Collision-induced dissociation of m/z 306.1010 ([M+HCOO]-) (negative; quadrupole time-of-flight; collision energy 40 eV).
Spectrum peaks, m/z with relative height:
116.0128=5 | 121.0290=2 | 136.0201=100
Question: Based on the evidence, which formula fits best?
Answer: C12H12FN5O
Question: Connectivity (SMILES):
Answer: CCCn1nnnc1COc1ccc(C#N)c(F)c1
Question: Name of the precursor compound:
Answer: 2-fluoro-4-[(1-propyl-1H-1,2,3,4-tetrazol-5-yl)methoxy]benzonitrile
